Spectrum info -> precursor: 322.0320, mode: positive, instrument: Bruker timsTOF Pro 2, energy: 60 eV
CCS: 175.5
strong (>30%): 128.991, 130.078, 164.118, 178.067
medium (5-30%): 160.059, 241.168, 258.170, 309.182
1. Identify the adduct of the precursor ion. [M+H]+
2. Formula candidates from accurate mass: C9H8FN3O9 (+0.8 ppm), C7H10F3N3O6S (+1.5 ppm), C12H13ClFNO4S (+2.9 ppm); 83 CHNOPSFCl formulas within 10 ppm
3. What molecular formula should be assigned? C12H13ClFNO4S
4. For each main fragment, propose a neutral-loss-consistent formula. 128.991 C6H3ClF+
5. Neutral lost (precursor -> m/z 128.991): C6H11NO4S
6. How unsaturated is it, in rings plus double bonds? 6
7. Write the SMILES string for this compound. O=C(O)CN(CC1CC1)S(=O)(=O)c1ccc(F)c(Cl)c1
